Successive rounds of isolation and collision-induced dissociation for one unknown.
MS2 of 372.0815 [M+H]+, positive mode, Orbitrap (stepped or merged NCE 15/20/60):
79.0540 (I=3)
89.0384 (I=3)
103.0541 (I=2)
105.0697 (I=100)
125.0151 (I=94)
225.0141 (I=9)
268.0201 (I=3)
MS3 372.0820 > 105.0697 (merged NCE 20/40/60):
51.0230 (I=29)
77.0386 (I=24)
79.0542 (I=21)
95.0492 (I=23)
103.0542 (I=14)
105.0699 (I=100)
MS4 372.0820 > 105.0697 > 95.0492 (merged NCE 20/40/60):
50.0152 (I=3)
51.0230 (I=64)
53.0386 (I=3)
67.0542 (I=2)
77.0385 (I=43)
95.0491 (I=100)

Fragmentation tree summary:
C20H19ClNO2S+ -(C12H10ClNO2S)-> C8H9+
formula: C20H18ClNO2S
smiles: CC(NC(=O)c1sccc1OCc1ccc(Cl)cc1)c1ccccc1
